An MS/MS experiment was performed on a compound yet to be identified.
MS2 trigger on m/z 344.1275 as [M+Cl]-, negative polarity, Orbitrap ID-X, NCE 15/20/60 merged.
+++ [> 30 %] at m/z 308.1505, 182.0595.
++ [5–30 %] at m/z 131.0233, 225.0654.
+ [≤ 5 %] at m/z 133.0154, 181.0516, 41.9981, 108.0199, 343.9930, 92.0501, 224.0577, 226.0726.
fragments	308.1505 C17H18N5O-, 225.0654 C11H7N5O-, 182.0595 C10H6N4-, 181.0516 C10H5N4-, 133.0154 C5HN4O-, 131.0233 C5HN5-
neutral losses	ClH (hydrogen chloride) to 308.1505
formula	C17H19N5O
smiles	c1ccc(Oc2nc(NC3CCCCC3)c3[nH]cnc3n2)cc1
